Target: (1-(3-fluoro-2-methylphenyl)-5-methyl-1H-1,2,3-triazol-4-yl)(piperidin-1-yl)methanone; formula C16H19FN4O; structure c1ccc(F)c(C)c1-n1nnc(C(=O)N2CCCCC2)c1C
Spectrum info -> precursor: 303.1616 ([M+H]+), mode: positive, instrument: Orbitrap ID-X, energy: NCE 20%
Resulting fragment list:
69.0698 (37) C5H9+; 84.0807 (36) C5H10N+; 86.0963 (3) C5H12N+; 112.0756 (64) C6H10NO+; 150.0714 (3); 162.0714 (8); 164.0870 (5); 176.0871 (6); 190.0662 (18); 192.0818 (100); 232.1377 (3); 233.1085 (3); 247.1605 (6); 275.1557 (47); 303.1618 (11) C16H20FN4O+
